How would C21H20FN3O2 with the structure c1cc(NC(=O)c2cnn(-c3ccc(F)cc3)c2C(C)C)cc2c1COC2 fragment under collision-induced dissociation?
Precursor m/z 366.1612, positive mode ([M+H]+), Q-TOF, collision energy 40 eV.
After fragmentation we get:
#1 122.040=32
#2 134.060=5 <C8H8NO+>
#3 163.067=14 <C9H8FN2+>
#4 164.088=28
#5 205.114=11 <C12H14FN2+>
#6 216.069=7 <C12H9FN2O+>
#7 231.093=100 <C13H12FN2O+>
#8 366.160=6 <C21H21FN3O2+>
CCS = 194.5
